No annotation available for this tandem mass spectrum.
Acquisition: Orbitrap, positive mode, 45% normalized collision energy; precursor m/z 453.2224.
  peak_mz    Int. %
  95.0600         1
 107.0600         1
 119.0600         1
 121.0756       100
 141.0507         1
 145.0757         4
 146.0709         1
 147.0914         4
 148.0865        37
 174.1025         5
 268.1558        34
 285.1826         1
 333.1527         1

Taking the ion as [M+H]+, the neutral mass is 453.2224 - 1.0073 = 452.2151 Da.
Accurate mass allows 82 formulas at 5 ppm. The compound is C24H26F2N6O (+3.3 ppm, 14 rings plus double bonds).
Breaking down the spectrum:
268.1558 C15H18N5+, loss of C9H9F2NO
174.1025 C10H12N3+, loss of C14H15F2N3O
148.0865 C8H10N3+, loss of C16H17F2N3O
147.0914 C9H11N2+, loss of C15H16F2N4O
121.0756 C7H9N2+, loss of C17H18F2N4O
The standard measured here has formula C24H26F2N6O and structure CC(NC(=O)CCc1ccc(F)c(F)c1)c1cncc(N2CCN(c3ccccn3)CC2)n1.
